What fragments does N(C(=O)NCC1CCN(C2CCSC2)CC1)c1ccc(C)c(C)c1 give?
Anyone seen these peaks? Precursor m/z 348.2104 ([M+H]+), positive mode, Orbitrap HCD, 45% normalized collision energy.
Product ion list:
big peaks, > 30 %: 87.0259 [C4H7S+]; 227.1214 [C11H19N2OS+]
mid-size peaks, 5–30 %: 98.0960 [C6H12N+]; 122.0960 [C8H12N+]; 141.1019 [C7H13N2O+]; 184.1154 [C10H18NS+]
small peaks, ≤ 5 %: 44.9791 [CHS+]
